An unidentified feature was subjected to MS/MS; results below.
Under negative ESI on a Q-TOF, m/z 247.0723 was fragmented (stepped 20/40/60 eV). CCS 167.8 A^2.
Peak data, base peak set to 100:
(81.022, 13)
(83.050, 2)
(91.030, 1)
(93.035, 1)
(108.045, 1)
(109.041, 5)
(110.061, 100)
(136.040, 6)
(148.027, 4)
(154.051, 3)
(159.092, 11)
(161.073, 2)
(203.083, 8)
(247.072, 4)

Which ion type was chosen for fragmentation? [M-H]-
Note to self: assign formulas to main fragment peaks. 203.083 C11H11N2O2-, 159.092 C10H11N2-, 154.051 C7H8NO3-, 136.040 C7H6NO2-, 110.061 C6H8NO-, 109.041 C5H5N2O-
Proposed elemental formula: C12H12N2O4
What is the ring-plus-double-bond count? 8
What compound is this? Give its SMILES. c1(CNC(=O)c2ccc[nH]2)cc(C(=O)O)c(C)o1
